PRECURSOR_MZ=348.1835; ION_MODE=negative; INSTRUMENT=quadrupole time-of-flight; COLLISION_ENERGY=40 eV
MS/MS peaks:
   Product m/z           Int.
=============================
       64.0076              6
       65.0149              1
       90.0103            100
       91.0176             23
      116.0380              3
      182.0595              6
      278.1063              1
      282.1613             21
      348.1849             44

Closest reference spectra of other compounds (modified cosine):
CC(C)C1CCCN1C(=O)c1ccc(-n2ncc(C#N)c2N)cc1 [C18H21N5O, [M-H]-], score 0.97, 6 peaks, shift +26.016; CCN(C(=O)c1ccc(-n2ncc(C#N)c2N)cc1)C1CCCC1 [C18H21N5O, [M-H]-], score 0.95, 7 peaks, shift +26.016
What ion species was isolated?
[M-H]-
Formula:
C20H23N5O
What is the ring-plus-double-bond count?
12
Output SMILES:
N#Cc1cnn(-c2ccc(C(=O)N3CCCC3C3CCCC3)cc2)c1N
